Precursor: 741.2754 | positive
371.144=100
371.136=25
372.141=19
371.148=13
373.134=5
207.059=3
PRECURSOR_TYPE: [2M+H]+
Elemental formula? C20H22N2O3S
Q: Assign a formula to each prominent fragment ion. 207.059 C10H11N2OS+
Note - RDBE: 11
Common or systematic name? 1-{5,6-dimethyl-4-oxo-3H,4H-thieno[2,3-d]pyrimidin-2-yl}ethyl 2-phenylbutanoate
Give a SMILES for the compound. CCC(C(=O)OC(C)c1nc2sc(C)c(C)c2c(=O)[nH]1)c1ccccc1
Instrument: Bruker timsTOF Pro 2
Energy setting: 20 eV
